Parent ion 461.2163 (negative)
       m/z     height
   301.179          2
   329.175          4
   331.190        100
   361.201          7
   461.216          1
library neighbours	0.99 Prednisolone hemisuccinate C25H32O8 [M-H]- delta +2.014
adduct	[M-H]-
candidate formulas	C21H38F4O2S2 (-2.9 ppm), C20H39N4O2PS2 (-3.5 ppm), C25H34O8 (-3.9 ppm), C21H30F4N4O3 (-4.0 ppm), C16H36F2N6O3S2 (-4.9 ppm); 93 CHNOPSFCl formulas within 5 ppm
formula	C25H34O8
class	Pregnane steroids
smiles	CC12CCC(=O)C=C1CCC1C2C(O)CC2(C)C1CCC2(O)C(=O)COC(=O)CCC(=O)O
name	hydrocortisone hemisuccinate
instrument	Orbitrap ID-X
collision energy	15% (normalized)
